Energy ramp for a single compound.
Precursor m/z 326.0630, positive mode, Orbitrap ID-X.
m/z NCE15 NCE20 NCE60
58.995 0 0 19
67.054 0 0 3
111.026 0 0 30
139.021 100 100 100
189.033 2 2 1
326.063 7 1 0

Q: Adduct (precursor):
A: [M+H]+
Q: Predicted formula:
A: C13H15N3O3S2
Q: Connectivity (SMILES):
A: Cc1scc(C(=O)NS(=O)(=O)c2cnc3n2CCC3)c1C
